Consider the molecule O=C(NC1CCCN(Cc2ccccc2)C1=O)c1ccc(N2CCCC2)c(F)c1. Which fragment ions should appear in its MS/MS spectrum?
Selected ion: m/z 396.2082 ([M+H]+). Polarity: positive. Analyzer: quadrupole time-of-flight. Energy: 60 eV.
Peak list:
# BIG PEAKS (> 30 %)
164.0874 [C10H11FN+], 192.0827 [C11H11FNO+]
# MID-SIZE PEAKS (5–30 %)
122.0406 [C7H5FN+], 150.0356 [C8H5FNO+], 167.0625 [C8H8FN2O+]
# SMALL PEAKS (≤ 5 %)
91.0545 [C7H7+], 95.0294 [C6H4F+], 109.0451 [C7H6F+], 116.0499 [C8H6N+], 123.0482 [C7H6FN+], 136.0561 [C8H7FN+], 144.0815, 149.0613
CCS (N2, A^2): 202.8
